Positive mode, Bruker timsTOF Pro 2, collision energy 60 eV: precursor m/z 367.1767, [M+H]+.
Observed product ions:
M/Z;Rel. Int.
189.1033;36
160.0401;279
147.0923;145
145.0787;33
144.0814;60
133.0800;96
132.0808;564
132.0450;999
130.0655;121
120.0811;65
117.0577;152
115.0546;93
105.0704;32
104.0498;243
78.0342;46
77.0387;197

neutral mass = 366.1692
formula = C20H22N4O3
groups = amide, urea, benzene ring
smiles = CC(=O)Nc1cccc2c1CCN(C(=O)Nc1ccc(C)c(C(N)=O)c1)C2
